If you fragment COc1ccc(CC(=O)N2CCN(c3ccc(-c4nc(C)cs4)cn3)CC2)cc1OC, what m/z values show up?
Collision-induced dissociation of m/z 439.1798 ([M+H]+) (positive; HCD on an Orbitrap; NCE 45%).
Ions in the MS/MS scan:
STRONG | 151.0753,218.0748,261.1169
WEAK | 70.0651,192.0593,222.1125,244.0909,259.1016
